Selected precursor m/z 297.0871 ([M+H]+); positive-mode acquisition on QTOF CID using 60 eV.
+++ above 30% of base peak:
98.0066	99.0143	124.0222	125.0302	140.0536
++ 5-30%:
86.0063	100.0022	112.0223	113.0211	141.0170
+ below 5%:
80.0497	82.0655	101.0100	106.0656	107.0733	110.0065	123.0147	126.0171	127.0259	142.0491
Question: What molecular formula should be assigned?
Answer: C14H14F2N2OS
Question: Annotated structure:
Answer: CCC(C)(NC(=O)c1cc(F)ccc1F)c1nccs1
